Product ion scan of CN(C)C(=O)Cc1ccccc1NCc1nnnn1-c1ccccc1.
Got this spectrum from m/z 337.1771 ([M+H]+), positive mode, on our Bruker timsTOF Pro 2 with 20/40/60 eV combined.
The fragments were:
mass/charge & Rel. Int. \\
91.055 & 15 \\
117.058 & 2 \\
118.066 & 100 \\
146.061 & 24 \\
191.118 & 11 \\
CCS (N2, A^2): 178.2
